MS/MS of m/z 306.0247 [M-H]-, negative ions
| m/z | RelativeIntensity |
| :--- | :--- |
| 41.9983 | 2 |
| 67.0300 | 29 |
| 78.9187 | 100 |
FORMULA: C13H14BrN3O
FRAGMENTS: 78.9187 Br-, 67.0300 C3H3N2-
SMILES: O=C(NCCCn1ccnc1)c1cccc(Br)c1
INSTRUMENT: Orbitrap ID-X
COLLISION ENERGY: 60% (normalized)
